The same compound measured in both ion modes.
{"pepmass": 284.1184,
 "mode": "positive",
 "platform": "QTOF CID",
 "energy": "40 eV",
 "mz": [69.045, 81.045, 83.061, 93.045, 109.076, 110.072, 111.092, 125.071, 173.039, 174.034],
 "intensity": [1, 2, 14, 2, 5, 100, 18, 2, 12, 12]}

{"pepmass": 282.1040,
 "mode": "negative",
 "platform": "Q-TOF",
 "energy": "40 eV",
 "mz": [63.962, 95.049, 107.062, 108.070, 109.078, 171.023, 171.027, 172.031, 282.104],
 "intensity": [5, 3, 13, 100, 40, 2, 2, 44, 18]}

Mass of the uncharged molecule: 283.1111 from 284.1184 as [M+H]+; 283.1113 from 282.1040 as [M-H]-.
Formula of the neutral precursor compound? C11H17N5O2S
Peak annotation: from the [M+H]+ precursor, 174.034 C5H8N3O2S+, 173.039 C6H9N2O2S+, 111.092 C6H11N2+, 110.072 C5H8N3+, 83.061 C4H7N2+
Resolved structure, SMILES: Cc1cc(NS(=O)(=O)c2c(C)nn(C)c2C)n(C)n1
Record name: N-(1,3-dimethyl-1H-pyrazol-5-yl)-1,3,5-trimethyl-1H-pyrazole-4-sulfonamide
